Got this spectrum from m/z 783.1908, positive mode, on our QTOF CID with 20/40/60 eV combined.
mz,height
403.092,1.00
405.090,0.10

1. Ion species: [2M+Na]+
2. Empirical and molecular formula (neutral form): C15H19F3N2O4S
